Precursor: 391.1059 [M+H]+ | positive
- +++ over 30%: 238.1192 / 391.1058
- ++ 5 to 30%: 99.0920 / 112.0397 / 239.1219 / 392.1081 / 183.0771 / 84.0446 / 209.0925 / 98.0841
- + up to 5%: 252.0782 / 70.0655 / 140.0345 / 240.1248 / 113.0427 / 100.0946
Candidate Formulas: C15H17F3N4O3S (+3.3 ppm), C17H24ClO6P (-3.3 ppm), C17H23FO5S2 (+3.9 ppm); 174 CHNOPSFCl formulas within 10 ppm
Formula: C15H17F3N4O3S
Precursor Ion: C15H18F3N4O3S+
Fragments: 238.1192 C11H16N3O3+; 112.0397 C5H6NO2+; 99.0920 C5H11N2+
Diagnostic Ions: 70.0655 = pyrrolinium (proline/pyrrolidine immonium)
Smiles: O=C(CN1C(=O)CCC1=O)N1CCN(Cc2nc(C(F)(F)F)cs2)CC1
Instrument: Bruker timsTOF Pro 2
Collision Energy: 20/40/60 eV combined
Ccs: 181.4
